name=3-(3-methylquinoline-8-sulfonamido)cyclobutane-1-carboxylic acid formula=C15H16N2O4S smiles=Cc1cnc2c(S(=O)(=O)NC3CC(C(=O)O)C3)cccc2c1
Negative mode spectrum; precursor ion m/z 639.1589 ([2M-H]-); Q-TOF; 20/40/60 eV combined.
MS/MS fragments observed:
142.066 ... 8
158.061 ... 4
206.028 ... 17
221.039 ... 11
319.076 ... 100
CCS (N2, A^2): 229.1
